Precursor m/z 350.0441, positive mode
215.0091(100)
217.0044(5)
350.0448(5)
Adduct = [M+H]+
Candidate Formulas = C14H11N3O6S (-0.1 ppm), C12H13F2N3O3S2 (+0.5 ppm), C14H8F5NO4 (-1.5 ppm), C8H17Cl2N5O4S (-2.9 ppm); 116 CHNOPSFCl formulas within 10 ppm
Formula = C12H13F2N3O3S2
Fragments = 215.0091 C8H5F2N2OS+
Smiles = Cn1nc(C(F)F)c2cc(C(=O)NC3CCS(=O)(=O)C3)sc21
Instrument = Bruker timsTOF Pro 2
Collision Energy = 20 eV
Ccs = 178.5
